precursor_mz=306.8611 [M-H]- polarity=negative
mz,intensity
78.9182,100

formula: C8H6Br2O3
smiles: COc1c(Br)cc(C(=O)O)cc1Br
name: 3,5-dibromo-4-methoxybenzoic acid
instrument: Orbitrap ID-X
collision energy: NCE 60
